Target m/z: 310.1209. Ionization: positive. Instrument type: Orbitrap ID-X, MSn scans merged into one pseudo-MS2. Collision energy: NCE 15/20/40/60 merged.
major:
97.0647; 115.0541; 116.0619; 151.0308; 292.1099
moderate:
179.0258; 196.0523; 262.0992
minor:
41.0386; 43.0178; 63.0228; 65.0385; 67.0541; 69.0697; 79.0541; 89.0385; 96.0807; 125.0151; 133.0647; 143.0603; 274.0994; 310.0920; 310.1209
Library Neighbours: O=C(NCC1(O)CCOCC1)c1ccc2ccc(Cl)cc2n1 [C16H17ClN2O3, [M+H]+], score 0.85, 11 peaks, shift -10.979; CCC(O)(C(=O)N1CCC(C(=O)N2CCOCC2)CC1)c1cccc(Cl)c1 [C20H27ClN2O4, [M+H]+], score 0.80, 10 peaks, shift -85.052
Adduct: [M+H]+
Formula: C16H20ClNO3
Smiles: O=C(NCC1(O)CCOCC1)C1(c2ccc(Cl)cc2)CC1
